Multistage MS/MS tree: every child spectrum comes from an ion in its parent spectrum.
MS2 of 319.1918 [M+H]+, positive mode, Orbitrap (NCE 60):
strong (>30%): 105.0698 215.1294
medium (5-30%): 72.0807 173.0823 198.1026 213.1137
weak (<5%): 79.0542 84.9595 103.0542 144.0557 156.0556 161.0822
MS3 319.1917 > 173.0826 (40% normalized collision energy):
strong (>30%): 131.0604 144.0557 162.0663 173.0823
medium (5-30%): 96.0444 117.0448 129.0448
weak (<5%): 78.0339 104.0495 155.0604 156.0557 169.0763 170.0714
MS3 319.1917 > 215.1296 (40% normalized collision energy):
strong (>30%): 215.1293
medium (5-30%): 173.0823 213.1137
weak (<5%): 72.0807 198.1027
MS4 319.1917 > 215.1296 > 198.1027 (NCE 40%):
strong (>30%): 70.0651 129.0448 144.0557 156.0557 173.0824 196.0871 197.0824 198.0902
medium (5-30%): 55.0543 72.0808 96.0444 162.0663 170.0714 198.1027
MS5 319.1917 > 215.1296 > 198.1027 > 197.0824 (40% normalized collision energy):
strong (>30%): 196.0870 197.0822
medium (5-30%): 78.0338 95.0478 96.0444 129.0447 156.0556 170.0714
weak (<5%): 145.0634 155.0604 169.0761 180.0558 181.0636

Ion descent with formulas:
C20H23N4+ -(C11H14)-> C9H9N4+
C20H23N4+ -(C8H8)-> C12H15N4+ -(H3N)-> C12H12N3+
Best-fit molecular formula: C20H22N4. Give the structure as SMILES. CC(Nc1nc(N2CCCC2)nc2ccccc12)c1ccccc1. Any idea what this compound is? importazole.
